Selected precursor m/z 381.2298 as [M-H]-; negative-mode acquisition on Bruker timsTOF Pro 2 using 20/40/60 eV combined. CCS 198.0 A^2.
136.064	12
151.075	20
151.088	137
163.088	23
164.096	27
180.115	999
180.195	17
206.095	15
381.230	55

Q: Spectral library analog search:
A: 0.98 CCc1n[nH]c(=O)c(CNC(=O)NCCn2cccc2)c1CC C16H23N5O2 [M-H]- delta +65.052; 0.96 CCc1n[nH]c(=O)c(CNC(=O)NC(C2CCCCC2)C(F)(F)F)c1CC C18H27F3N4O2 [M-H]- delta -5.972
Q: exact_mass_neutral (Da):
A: 382.2369
Q: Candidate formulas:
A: C22H30N4O2 (+0.5 ppm), C21H35ClN2O2 (-4.3 ppm), C20H29F3N4 (+6.9 ppm), C19H34N4O2S (-8.3 ppm), C19H31F5N2 (-9.6 ppm); 41 CHNOPSFCl formulas within 10 ppm
Q: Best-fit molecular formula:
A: C22H30N4O2
Q: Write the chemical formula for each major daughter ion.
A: 180.115 C9H14N3O-; 151.088 C8H11N2O-
Q: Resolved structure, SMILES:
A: CCc1n[nH]c(=O)c(CNC(=O)NC2c3ccccc3CCCC2C)c1CC
